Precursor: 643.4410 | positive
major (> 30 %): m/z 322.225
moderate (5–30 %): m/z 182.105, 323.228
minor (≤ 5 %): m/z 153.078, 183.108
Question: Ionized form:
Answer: [2M+H]+
Question: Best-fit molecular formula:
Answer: C16H27N5O2
Question: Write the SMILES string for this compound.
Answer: CCCCC(CC)CC(=O)NCc1nnc2n1CCN(C)C2=O
Question: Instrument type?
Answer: Bruker timsTOF Pro 2
Question: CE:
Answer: 60 eV
Question: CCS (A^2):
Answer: 257.8
